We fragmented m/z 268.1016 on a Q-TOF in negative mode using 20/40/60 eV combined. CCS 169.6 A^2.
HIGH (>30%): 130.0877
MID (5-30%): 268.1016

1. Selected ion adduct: [M-H]-
2. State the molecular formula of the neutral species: C13H19NO3S
3. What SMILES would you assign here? CCC(C)C(NC(=O)Cc1ccc(C)s1)C(=O)O
